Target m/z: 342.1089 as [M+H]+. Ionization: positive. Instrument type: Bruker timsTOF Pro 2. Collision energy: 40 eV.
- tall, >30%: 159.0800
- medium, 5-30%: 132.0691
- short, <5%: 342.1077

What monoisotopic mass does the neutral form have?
341.1010
Formula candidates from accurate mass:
C15H17F2N3O2S (+2.0 ppm), C18H11N7O (-2.6 ppm), C20H17F2NS (-9.8 ppm); 81 CHNOPSFCl formulas within 10 ppm
What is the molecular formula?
C15H17F2N3O2S
Structure, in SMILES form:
c1cn(-c2cccc(NS(=O)(=O)CC3CCC(F)(F)C3)c2)cn1
